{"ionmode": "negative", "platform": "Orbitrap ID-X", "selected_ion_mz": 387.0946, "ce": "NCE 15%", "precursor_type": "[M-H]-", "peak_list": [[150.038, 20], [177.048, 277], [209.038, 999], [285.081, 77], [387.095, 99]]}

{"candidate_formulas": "C13H21ClN8S2 (-0.1 ppm), C10H21F5N4O2S2 (-1.9 ppm), C18H20N4O2S2 (-2.3 ppm), C25H18ClFO (-2.9 ppm), C16H19F2N2O5P (+4.9 ppm); 82 CHNOPSFCl formulas within 5 ppm", "formula": "C18H20N4O2S2", "groups": "amide; nitrile; thioether; thiophene; pyrimidine", "smiles": "CCC(Sc1nc(=O)cc(C)[nH]1)C(=O)Nc1sc2c(c1C#N)CCCC2"}
